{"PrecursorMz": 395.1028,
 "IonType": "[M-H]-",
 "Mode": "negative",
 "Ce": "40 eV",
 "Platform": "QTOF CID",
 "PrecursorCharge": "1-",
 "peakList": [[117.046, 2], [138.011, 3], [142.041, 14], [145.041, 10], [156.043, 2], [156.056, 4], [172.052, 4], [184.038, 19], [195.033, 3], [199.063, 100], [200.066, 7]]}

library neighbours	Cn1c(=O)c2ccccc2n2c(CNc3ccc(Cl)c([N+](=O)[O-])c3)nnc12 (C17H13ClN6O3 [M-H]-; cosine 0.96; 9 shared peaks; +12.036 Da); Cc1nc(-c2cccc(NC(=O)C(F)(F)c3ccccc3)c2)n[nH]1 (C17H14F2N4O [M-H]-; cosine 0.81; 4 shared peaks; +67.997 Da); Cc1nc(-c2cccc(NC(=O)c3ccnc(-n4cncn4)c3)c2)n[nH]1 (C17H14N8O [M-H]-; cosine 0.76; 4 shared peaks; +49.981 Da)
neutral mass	396.1102
candidate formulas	C19H17ClN6O2 (-0.2 ppm), C15H26FN2O3PS2 (-1.4 ppm), C11H23F2N2O9P (-2.1 ppm), C24H16N2O4 (-2.3 ppm), C19H16N4O6 (+7.8 ppm); 190 CHNOPSFCl formulas within 10 ppm
formula	C19H17ClN6O2
smiles	CNC(=O)c1ccc(NCc2nnc3n(C)c(=O)c4ccccc4n23)cc1Cl
